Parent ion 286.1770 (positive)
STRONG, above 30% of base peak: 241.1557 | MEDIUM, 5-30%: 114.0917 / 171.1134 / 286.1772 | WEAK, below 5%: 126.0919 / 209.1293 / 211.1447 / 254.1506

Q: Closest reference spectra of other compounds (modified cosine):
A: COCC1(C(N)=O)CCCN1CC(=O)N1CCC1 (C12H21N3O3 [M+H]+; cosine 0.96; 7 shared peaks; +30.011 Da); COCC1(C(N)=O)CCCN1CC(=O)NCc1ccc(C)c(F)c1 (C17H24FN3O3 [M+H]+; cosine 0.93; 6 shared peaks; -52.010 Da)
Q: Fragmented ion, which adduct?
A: [M+H]+
Q: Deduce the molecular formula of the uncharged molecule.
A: C13H23N3O4
Q: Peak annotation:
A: 254.1506 C12H20N3O3+, 241.1557 C12H21N2O3+, 171.1134 C8H15N2O2+, 114.0917 C6H12NO+
Q: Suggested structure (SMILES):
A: C(N)(=O)C1(COC)CCCN1CC(=O)N1CCOCC1
Q: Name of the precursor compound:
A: 2-(methoxymethyl)-1-[2-(morpholin-4-yl)-2-oxoethyl]pyrrolidine-2-carboxamide
Q: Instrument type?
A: Bruker timsTOF Pro 2
Q: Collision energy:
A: 20 eV
Q: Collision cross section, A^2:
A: 165.4
